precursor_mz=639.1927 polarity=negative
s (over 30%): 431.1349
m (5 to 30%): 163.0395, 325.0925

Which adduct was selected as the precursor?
[M+HCOO]-
Candidate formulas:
C18H31F5N10O3S2 (+0.5 ppm), C28H34O14 (-0.6 ppm), C23H35ClN4O12 (+0.8 ppm); 395 CHNOPSFCl formulas within 5 ppm
Formula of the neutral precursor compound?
C28H34O14
Which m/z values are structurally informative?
163.0395 = coumarate
Substructures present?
ester, alcohol, glycoside, benzene ring
Give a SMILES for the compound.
O=C(C=Cc1ccc(OC2OC(CO)C(O)C(O)C2O)cc1)OCc1ccc(OC2OC(CO)C(O)C(O)C2O)cc1
Substance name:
Shancigusin I
Which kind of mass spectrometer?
Orbitrap ID-X
Energy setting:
15% (normalized)
